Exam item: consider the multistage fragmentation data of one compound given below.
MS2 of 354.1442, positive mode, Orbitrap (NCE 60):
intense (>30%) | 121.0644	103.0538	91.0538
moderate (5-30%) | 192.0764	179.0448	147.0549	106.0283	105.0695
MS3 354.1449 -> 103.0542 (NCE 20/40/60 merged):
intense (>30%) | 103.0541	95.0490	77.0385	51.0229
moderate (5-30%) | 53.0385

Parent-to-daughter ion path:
C19H20N3O4+ -(C11H13N3O4)-> C8H7+
{"adduct": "[M+H]+", "formula": "C19H19N3O4", "smiles": "COC(=O)C(Cc1ccccc1)NC(=O)c1cc(C)nc2onc(C)c12"}
